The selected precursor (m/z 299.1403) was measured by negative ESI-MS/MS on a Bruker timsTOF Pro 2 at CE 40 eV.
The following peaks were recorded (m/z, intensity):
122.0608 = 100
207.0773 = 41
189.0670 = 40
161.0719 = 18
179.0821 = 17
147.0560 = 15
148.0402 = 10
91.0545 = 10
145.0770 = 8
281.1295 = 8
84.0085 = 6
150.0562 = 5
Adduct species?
[M-H]-
MolecularFormula:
C17H20N2O3
Annotation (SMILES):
Cc1cc(C)c(C(=O)NCC(O)Cc2ccccc2)c(=O)[nH]1
